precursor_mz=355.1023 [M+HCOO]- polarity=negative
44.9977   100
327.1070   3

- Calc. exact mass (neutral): 310.1041
- Predicted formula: C14H13F3N4O
- Functional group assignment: amide; pyridine; imidazole; trifluoromethyl
- Predicted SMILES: O=C(c1ccc(C(F)(F)F)nc1)N1CC(Cn2ccnc2)C1
- Instrument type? Orbitrap ID-X
- CE: NCE 15%
